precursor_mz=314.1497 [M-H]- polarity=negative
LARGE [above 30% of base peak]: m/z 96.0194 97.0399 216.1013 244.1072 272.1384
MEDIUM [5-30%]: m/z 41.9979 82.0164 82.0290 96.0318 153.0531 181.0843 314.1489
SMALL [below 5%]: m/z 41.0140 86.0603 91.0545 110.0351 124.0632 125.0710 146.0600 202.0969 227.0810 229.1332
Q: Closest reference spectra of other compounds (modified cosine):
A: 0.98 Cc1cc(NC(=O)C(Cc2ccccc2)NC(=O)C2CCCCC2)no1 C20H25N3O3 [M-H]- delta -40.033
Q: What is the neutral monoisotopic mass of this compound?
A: 315.1583
Q: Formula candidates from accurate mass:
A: C17H24ClF2N (+1.4 ppm), C10H26N3O6P (+3.3 ppm), C15H23F2N3S (-3.5 ppm), C17H21N3O3 (-4.2 ppm); 17 CHNOPSFCl formulas within 5 ppm
Q: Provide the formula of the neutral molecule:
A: C17H21N3O3
Q: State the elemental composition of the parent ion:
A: C17H20N3O3-
Q: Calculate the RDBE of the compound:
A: 9
Q: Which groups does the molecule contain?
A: amide; benzene ring
Q: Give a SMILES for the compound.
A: Cc1cc(NC(=O)C(Cc2ccccc2)NC(=O)C(C)C)no1
Q: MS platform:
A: Orbitrap ID-X
Q: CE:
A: stepped or merged NCE 15/20/60
